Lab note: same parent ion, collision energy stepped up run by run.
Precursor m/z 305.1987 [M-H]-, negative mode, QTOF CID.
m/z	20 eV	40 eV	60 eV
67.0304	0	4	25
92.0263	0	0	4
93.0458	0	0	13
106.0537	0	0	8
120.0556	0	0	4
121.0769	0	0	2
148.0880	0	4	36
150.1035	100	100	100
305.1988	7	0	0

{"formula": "C16H26N4O2", "smiles": "COC1CCC(NC(=O)N2CCCCC2c2cc[nH]n2)CC1"}
